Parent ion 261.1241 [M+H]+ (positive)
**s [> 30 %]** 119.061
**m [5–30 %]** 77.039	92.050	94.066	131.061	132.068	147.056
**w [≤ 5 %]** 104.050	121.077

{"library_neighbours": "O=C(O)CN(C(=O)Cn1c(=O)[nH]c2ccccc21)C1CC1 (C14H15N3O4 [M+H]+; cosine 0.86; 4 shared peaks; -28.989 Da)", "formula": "C14H16N2O3", "diagnostic_ions": "77.039 = phenyl", "groups": "amide; lactam; benzene ring", "smiles": "C1CC(CC(=O)N2CC(=O)Nc3ccccc32)CO1", "name": "4-[2-(oxolan-3-yl)acetyl]-1,2,3,4-tetrahydroquinoxalin-2-one", "instrument": "Bruker timsTOF Pro 2", "collision_energy": "60 eV", "ccs": "157.2"}
